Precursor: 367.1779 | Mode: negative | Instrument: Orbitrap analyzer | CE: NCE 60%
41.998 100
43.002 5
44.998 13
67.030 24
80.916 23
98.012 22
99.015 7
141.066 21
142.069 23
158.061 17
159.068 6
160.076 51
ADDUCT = [M-H]-
FORMULA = C20H24N4O3
FRAGMENTS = 160.076 C10H10NO-, 67.030 C3H3N2-, 41.998 CNO-
